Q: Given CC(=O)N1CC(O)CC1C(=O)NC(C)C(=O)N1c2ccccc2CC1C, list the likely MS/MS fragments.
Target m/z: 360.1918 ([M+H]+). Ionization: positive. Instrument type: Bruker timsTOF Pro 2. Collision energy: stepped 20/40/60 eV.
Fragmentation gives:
156.0662 (100), 86.0606 (96), 128.0710 (71), 134.0968 (65), 227.1032 (27), 199.1082 (18), 106.0657 (11), 68.0501 (7), 93.0580 (2), 119.0733 (2)
